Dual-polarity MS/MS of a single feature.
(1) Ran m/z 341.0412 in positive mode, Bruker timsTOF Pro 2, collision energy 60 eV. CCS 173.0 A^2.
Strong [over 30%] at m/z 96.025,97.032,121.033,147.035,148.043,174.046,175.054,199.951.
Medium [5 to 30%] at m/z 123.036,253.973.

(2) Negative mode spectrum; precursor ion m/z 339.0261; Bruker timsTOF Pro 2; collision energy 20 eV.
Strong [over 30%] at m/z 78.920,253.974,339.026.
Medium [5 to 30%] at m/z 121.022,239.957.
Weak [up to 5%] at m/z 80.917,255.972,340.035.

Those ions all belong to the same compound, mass 340.0339 from 341.0412 as [M+H]+; 340.0334 from 339.0261 as [M-H]-.
Elemental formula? C13H14BrFN4O
Assigned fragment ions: from the [M-H]- precursor, 253.974 C9H6BrFN3-, 239.957 C8H4BrFN3-, 78.920 Br-
Structure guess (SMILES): CCCNC(=O)Cn1cc(Br)c(-c2ccc(F)cn2)n1
